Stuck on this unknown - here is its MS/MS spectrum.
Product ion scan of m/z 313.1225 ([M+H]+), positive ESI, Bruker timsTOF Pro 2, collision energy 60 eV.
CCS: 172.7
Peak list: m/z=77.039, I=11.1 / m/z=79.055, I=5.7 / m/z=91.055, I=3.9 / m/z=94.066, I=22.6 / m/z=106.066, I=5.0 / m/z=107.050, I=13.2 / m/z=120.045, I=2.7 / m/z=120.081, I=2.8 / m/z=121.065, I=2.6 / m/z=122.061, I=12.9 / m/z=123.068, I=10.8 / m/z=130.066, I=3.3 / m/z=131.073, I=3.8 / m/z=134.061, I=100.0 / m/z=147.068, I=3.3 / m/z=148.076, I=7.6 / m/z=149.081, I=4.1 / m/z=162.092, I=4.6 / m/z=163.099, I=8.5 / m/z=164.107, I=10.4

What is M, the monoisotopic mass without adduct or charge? 312.1144
Composition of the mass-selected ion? C14H21N2O4S+
Which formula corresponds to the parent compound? C14H20N2O4S
Canonical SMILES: CCS(=O)(=O)NCC(=O)N1CC(C)Oc2cc(C)ccc21
